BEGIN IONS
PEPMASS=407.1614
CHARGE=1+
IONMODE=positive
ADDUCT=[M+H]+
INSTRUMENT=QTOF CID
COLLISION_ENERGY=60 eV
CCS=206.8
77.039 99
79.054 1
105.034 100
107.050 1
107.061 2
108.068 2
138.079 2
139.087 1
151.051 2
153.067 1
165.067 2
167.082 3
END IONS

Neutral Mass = 406.1529
Candidate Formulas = C10H21F3N8O6 (+1.3 ppm), C23H22N2O5 (+3.1 ppm), C12H22N8O8 (-4.8 ppm), C20H32ClFOS2 (-6.4 ppm); 159 CHNOPSFCl formulas within 10 ppm
Formula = C23H22N2O5
Precursor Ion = C23H23N2O5+
Smiles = COc1cc(NC(=O)c2ccccc2)c(OC)cc1NC(=O)COc1ccccc1
